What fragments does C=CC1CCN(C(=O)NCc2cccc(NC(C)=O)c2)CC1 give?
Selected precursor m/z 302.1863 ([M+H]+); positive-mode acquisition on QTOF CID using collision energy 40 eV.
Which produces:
67.054 = 6 = C5H7+
70.065 = 8 = C4H8N+
77.038 = 3 = C6H5+
79.054 = 4 = C6H7+
83.085 = 7 = C6H11+
93.070 = 3 = C7H9+
95.086 = 13 = C7H11+
106.066 = 40 = C7H8N+
107.049 = 3 = C7H7O+
112.112 = 100 = C7H14N+
138.092 = 6 = C8H12NO+
148.076 = 39 = C9H10NO+
